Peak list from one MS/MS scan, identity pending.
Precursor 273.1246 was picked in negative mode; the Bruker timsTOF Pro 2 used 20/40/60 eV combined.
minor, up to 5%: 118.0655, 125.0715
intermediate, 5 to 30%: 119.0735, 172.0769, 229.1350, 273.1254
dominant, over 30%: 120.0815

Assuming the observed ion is [M-H]-, M is 273.1246 + 1.0073 = 274.1319 Da.
Accurate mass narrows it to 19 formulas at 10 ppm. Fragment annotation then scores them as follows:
C15H18N2O3 +0.5 ppm, 100%
C7H20ClFN6O2 -0.6 ppm, 97%
C9H19N6O2P +4.3 ppm, 100%
C8H15FN8O2 +6.1 ppm, 100%
Parsimony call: C15H18N2O3 (+0.5 ppm, RDBE 8) beats C9H19N6O2P, which covers the fragments equally but needs more heteroatom kinds.
Interpretation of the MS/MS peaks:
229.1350 C14H17N2O-, loss of carbon dioxide (CO2)
125.0715 C6H9N2O-, loss of C9H8O2
120.0815 C8H10N-, loss of C7H7NO3
118.0655 C8H8N-, loss of C7H9NO3
Fragment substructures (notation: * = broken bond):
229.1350 *c1c(C)ccc(NCc2c(C)noc2C)c1C
125.0715 *NCc1c(C)noc1C
120.0815 *Nc1ccc(C)c(*)c1C
118.0655 *Nc1ccc(C)c(*)c1C
These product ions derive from Cc1ccc(NCc2c(C)noc2C)c(C)c1C(=O)O, molecular formula C15H18N2O3.
